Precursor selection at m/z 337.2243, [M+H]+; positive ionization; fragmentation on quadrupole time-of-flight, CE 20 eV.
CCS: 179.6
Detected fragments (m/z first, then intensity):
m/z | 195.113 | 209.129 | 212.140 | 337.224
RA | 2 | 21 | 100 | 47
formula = C17H28N4O3
smiles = CCN(Cc1ccoc1)C(=O)NCCCN1CCCC(C(N)=O)C1
